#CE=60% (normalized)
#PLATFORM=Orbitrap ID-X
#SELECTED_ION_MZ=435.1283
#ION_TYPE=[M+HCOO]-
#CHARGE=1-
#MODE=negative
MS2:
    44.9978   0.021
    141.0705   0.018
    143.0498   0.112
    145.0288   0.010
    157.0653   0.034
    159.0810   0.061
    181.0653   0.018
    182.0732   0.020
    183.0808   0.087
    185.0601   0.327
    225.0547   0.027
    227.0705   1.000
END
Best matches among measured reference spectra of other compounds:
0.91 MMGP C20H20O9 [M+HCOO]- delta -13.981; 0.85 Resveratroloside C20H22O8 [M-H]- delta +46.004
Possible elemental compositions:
C21H23FO4S (0.0 ppm), C12H17F3N10S (-2.4 ppm), C20H22O8 (-3.5 ppm); 72 CHNOPSFCl formulas within 5 ppm
What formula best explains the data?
C20H22O8
Which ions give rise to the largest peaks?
227.0705 C14H11O3-; 183.0808 C13H11O-; 143.0498 C10H7O-
Compound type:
Stilbenes / Stilbene glycosides
Origin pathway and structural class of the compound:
Shikimates and Phenylpropanoids; Stilbenoids; Monomeric stilbenes
Moieties:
phenol; alcohol; glycoside; benzene ring
Resolved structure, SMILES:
OCC1OC(Oc2cc(O)cc(C=Cc3ccc(O)cc3)c2)C(O)C(O)C1O
Compound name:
Resveratrol 3-Glucoside
Producer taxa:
Vitis vinifera, Picea sitchensis, Picea obovata and others
